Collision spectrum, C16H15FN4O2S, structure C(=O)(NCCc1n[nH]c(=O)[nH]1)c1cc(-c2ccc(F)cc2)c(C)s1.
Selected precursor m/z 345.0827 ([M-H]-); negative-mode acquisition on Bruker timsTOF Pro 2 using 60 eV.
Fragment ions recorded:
(190.025, 999) [C11H7FS-] / (159.061, 608) / (191.036, 249) / (98.037, 121) / (189.016, 90) / (171.025, 76) / (164.018, 74) [C8H6NOS-] / (153.042, 59) [C5H5N4O2-] / (153.039, 53) / (110.036, 45) [C4H4N3O-] / (157.044, 40) / (164.010, 32)
